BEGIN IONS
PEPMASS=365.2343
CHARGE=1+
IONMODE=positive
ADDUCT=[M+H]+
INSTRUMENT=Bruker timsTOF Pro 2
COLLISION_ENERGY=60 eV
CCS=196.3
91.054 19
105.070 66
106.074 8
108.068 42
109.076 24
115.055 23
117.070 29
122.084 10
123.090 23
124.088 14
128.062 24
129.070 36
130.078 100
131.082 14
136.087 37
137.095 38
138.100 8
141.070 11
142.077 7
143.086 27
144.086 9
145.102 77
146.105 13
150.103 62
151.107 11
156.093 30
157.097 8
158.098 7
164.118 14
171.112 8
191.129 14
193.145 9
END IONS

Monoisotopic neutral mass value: 364.2263. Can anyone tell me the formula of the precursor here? C22H29N4O+. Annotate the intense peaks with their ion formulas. 150.103 C8H12N3+; 145.102 C11H13+; 130.078 C10H10+; 108.068 C6H8N2+; 105.070 C8H9+. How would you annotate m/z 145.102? C11H13+. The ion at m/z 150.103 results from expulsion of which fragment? C14H17NO. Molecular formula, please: C22H28N4O. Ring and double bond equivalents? 11. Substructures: amide; aniline nitrogen; benzene ring; piperazine; pyrimidine. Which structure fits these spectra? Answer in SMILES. Cc1cc(C)cc(C2(C(=O)N3CCN(c4cc(C)nc(C)n4)CC3)CC2)c1. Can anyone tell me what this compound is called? 4-{4-[1-(3,5-dimethylphenyl)cyclopropanecarbonyl]piperazin-1-yl}-2,6-dimethylpyrimidine.
